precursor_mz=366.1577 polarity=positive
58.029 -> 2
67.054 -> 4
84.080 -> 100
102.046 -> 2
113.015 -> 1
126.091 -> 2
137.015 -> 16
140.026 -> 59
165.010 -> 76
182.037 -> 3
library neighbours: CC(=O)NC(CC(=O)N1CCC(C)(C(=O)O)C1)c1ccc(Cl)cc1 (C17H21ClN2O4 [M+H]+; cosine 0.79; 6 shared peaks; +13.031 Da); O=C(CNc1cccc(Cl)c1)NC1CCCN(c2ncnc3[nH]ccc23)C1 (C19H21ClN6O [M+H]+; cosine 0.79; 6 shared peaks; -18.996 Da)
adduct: [M+H]+
formula: C18H24ClN3O3
precursor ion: C18H25ClN3O3+
fragments: 165.010 C9H6ClO+; 140.026 C7H7ClN+; 84.080 C5H10N+
groups: amide; benzene ring; aryl chloride
smiles: CNC(=O)C1(NC(=O)CC(NC(C)=O)c2ccc(Cl)cc2)CCCC1
instrument: Orbitrap ID-X
collision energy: NCE 60
